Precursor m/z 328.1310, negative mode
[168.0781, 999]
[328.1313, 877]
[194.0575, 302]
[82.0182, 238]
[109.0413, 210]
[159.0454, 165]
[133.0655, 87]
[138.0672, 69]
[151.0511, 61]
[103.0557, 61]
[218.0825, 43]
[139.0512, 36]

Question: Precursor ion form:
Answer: [M-H]-
Question: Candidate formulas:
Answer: C17H19N3O4 (+2.2 ppm), C14H23ClF3NO2 (+4.1 ppm), C11H21F2N3O6 (-4.8 ppm), C12H20ClN7O2 (+4.8 ppm), C10H24FN5O2S2 (+8.3 ppm); 46 CHNOPSFCl formulas within 10 ppm
Question: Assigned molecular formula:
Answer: C17H19N3O4
Question: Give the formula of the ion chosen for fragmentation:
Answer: C17H18N3O4-
Question: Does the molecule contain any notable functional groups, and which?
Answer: amide, benzene ring, pyrazole
Question: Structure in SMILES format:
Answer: O=C(Cc1ccc2c(c1)COC2)NC1COCC1Oc1cn[nH]c1
Question: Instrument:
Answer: Bruker timsTOF Pro 2
Question: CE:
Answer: stepped 20/40/60 eV
Question: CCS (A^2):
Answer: 176.1
